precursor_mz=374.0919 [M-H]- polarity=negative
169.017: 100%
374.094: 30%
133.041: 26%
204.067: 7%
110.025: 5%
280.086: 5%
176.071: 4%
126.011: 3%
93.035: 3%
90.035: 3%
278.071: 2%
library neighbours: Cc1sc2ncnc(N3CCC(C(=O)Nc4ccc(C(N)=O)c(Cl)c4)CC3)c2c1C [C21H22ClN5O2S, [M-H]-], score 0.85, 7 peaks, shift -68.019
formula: C18H18ClN3O4
fragments: 280.086 C13H15ClN3O2-; 204.067 C11H10NO3-; 169.017 C7H6ClN2O-; 133.041 C7H5N2O-; 110.025 C5H4NO2-
name: N-(4-carbamoyl-3-chlorophenyl)-1-(furan-3-carbonyl)piperidine-4-carboxamide
smiles: NC(=O)c1ccc(NC(=O)C2CCN(C(=O)c3ccoc3)CC2)cc1Cl
instrument: Bruker timsTOF Pro 2
collision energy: 40 eV
ccs: 194.5
